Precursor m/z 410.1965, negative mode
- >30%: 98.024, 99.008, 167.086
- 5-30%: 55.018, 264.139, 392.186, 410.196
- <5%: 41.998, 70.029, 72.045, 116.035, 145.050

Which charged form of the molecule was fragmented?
[M-H]-
Determine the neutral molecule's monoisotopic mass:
411.2046
Formulas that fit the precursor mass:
C14H27F2N7O5 (-1.0 ppm), C24H29NO5 (-1.9 ppm), C11H28F3N7O6 (-3.7 ppm); 41 CHNOPSFCl formulas within 5 ppm
MolecularFormula:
C24H29NO5
Assign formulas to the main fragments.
167.086 C13H11-; 99.008 C4H3O3-; 98.024 C4H4NO2-
Motif-indicating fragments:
41.998 = cyanate
State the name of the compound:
Sacubitril
Resolved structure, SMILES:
c1(CC(CC(C)C(=O)OCC)NC(=O)CCC(=O)O)ccc(-c2ccccc2)cc1
MS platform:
Orbitrap ID-X
Energy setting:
merged NCE 20/30/60
